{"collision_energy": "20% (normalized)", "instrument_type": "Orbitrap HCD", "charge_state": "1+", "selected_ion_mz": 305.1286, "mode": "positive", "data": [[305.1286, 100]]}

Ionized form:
[M+H]+
Mass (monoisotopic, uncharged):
304.1212
Composition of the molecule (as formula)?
C19H16N2O2
Q: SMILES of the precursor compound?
O=C(Nc1cnc2ccccc2c1)C1CCOc2ccccc21
